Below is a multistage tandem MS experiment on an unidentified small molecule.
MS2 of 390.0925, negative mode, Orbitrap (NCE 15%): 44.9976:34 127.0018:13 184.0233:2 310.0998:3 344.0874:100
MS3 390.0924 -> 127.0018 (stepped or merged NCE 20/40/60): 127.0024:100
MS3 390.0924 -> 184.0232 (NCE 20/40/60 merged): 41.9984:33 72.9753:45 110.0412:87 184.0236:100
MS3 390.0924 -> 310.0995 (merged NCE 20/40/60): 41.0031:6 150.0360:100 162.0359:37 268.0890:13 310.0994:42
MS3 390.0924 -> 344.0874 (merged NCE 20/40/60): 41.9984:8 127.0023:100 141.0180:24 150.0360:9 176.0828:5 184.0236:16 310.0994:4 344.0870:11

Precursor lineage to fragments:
C18H17FN3O4S- -(C12H13N3O4)-> C6H4FS-
C18H17FN3O4S- -(C10H10N2O3)-> C8H7FNOS-
C18H17FN3O4S- -(CH2O2)-> C17H15FN3O2S-
1. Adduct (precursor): [M+HCOO]-
2. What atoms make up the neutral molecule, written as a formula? C17H16FN3O2S
3. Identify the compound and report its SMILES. c1(F)ccc(SCC(=O)NCc2ccc(-c3ccnn3C)o2)cc1
